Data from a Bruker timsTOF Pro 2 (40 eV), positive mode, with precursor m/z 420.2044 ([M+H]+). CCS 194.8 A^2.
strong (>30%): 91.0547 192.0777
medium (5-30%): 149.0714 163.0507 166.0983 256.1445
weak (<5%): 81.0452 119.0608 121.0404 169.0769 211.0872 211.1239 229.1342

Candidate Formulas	C15H29F4N5O2S (-1.6 ppm), C23H25N5O3 (+3.3 ppm), C16H34FNO8S (-4.3 ppm), C20H29ClF3N3O (+4.8 ppm), C13H26ClF4N9 (+8.4 ppm); 108 CHNOPSFCl formulas within 10 ppm
Formula	C23H25N5O3
Fragments	256.1445 C15H18N3O+; 229.1342 C14H17N2O+; 192.0777 C9H10N3O2+; 166.0983 C8H12N3O+; 163.0507 C8H7N2O2+; 149.0714 C8H9N2O+; 121.0404 C6H5N2O+; 91.0547 C7H7+
Smiles	CN(C)C(=O)c1ccnc(NC(=O)C2CCOC2c2ccnn2Cc2ccccc2)c1
